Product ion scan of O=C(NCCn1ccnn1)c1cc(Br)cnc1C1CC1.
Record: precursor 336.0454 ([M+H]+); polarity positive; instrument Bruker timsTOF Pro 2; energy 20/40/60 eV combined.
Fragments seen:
intense, 30-100% at m/z 117.0577 [C8H7N+] / 223.9714 [C9H7BrNO+] / 267.0132 [C11H12BrN2O+].
moderate, 5-30% at m/z 90.0462 / 145.0528 / 194.9681 [C8H6BrN+] / 195.9764 [C8H7BrN+] / 209.9920 / 222.9867 [C9H8BrN2+].
faint, 0-5% at m/z 89.0391 / 116.0499 [C8H6N+] / 130.0658 [C9H8N+] / 195.9632 [C7H5BrN2+] / 207.9761 [C9H7BrN+] / 224.0085 / 238.9826 [C9H8BrN2O+] / 336.0475 [C13H15BrN5O+].
Collision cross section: 167.8
